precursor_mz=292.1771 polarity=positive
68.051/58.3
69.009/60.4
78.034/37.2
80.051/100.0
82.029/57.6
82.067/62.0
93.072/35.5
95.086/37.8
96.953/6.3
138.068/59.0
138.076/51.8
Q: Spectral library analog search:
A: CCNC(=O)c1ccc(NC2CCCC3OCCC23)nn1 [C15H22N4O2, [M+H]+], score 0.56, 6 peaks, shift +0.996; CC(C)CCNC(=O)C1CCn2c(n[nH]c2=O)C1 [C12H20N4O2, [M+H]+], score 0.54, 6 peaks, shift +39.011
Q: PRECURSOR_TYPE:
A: [M+H]+
Q: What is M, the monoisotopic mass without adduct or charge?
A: 291.1695
Q: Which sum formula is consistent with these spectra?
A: C14H21N5O2
Q: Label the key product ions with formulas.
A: 138.076 C5H8N5+, 95.086 C7H11+, 82.029 C4H4NO+, 80.051 C5H6N+, 78.034 C5H4N+, 69.009 C2HN2O+, 68.051 C4H6N+
Q: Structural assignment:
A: C1(NC(=O)NCc2n[nH]c(=O)n2C2CC2)CC=CCC1C
Q: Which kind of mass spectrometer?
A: Bruker timsTOF Pro 2
Q: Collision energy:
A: 60 eV
Q: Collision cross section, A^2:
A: 244.7
